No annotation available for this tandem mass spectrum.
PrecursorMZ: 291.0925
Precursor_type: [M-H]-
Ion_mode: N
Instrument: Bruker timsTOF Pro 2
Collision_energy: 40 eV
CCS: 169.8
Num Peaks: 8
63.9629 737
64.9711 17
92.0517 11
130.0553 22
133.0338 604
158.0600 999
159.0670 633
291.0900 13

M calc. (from [M-H]-): 291.0925 + 1.0073 = 292.0998 Da
Only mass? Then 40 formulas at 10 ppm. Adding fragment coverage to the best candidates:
C13H13F5N2 -0.4 ppm, 75%
C13H16N4O2S +1.3 ppm, 100%
C10H17FN4O3S -2.6 ppm, 79%
C12H20O6S +5.9 ppm, 99%
C7H18F2N4O4S -6.5 ppm, 80%
Explained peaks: C13H16N4O2S ties C12H20O6S. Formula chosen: C13H16N4O2S (+1.3 ppm, RDBE 8).
Identify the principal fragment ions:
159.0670 C8H7N4-, loss of C5H8O2S
133.0338 C5H9O2S-, loss of C8H6N4
63.9629 O2S-, loss of C13H15N4
Cleaved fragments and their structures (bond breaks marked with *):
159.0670 *Nc1cc(-c2ccncc2)n[nH]1
133.0338 *S(=O)(=O)CCC1CC1
Our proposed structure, N(c1cc(-c2ccncc2)n[nH]1)S(=O)(=O)CCC1CC1, matches the formula C13H16N4O2S.
